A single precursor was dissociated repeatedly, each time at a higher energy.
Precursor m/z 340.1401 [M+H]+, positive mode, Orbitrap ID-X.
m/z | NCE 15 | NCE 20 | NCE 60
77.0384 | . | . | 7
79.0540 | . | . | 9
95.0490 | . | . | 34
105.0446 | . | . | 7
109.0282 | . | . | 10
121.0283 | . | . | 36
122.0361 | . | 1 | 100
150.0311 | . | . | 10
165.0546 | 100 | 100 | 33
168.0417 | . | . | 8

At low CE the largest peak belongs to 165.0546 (C9H9O3+); by high CE, 122.0361 (C7H6O2+) is largest.
Fragments: 165.0546 C9H9O3+, 122.0361 C7H6O2+, 121.0283 C7H5O2+, 95.0490 C6H7O+
Formula: C17H17N5O3
Smiles: COc1c(OC)cccc1C(=O)Nc1ccc(C)c(-n2cnnn2)c1
